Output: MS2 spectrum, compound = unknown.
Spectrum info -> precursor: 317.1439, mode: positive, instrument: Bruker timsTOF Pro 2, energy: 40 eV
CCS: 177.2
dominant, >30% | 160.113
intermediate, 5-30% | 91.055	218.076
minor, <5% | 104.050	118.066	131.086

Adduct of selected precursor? [M+H]+
What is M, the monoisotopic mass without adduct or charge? 316.1358
Determine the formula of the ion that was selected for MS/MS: C16H21N4OS+
What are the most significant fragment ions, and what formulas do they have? 218.076 C11H12N3S+, 160.113 C11H14N+, 91.055 C7H7+
Any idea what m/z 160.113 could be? C11H14N+
Precursor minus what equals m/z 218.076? C5H9NO
Which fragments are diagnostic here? 91.055 = benzyl/tropylium
Proposed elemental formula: C16H20N4OS
Compute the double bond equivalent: 9
Substructures: amide, tertiary amine, benzene ring, pyrrolidine
Inferred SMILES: c1ccccc1C(C(=O)Nc1nnc(CC)s1)N1CCCC1
